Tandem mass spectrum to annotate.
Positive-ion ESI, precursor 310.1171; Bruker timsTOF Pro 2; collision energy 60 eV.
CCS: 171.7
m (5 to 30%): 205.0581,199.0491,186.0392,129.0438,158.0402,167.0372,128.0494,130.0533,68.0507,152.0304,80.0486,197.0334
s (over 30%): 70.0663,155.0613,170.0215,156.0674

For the [M+H]+ case the neutral comes to 310.1171 - 1.0073 = 309.1098 Da.
formula_candidates=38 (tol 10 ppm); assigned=C15H14F3N3O; error=+3.0 ppm; rdbe=9
Identify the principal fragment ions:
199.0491 C9H6F3N2+, loss of C6H9NO
186.0392 C8H5F3N2+, loss of C7H10NO
170.0215 C8H3F3N+, loss of C7H12N2O
167.0372 C11H5NO+, loss of C4H10F3N2
152.0304 C8H4F2N+, loss of C7H11FN2O
129.0438 C8H5N2+, loss of C7H10F3NO
128.0494 C9H6N+, loss of C6H9F3N2O
70.0663 C4H8N+, loss of C11H7F3N2O; pyrrolinium (proline/pyrrolidine immonium)
68.0507 C4H6N+, loss of C11H9F3N2O
Bond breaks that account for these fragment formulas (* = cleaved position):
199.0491 *C(*)Nc1ccc(C#N)c(C(F)(F)F)c1
186.0392 *Nc1ccc(C#N)c(C(F)(F)F)c1
170.0215 *c1ccc(C#N)c(C(F)(F)F)c1
70.0663 *CN(*)C1CC1
The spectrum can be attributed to 4-[(1-cyclopropyl-2-oxopyrrolidin-3-yl)amino]-2-(trifluoromethyl)benzonitrile, C15H14F3N3O, N#Cc1ccc(NC2CCN(C3CC3)C2=O)cc1C(F)(F)F.
